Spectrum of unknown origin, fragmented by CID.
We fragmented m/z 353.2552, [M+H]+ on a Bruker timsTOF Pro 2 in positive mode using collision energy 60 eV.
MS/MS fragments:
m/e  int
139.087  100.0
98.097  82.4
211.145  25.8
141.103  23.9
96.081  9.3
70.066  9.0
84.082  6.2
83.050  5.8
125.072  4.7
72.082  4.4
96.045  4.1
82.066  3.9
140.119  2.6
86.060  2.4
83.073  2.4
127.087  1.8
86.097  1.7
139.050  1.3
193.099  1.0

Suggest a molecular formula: C18H32N4O3. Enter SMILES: CCN1CCCN(C(=O)NC2CCN(CC3CCOC3)CC2)CC1=O.
